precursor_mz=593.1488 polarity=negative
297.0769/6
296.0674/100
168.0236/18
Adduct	[2M-H]-
Formula	C14H16ClNO4
Smiles	Cc1cccc(C(=O)N2CCC(O)(C(=O)O)CC2)c1Cl
Instrument	Bruker timsTOF Pro 2
Collision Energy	40 eV
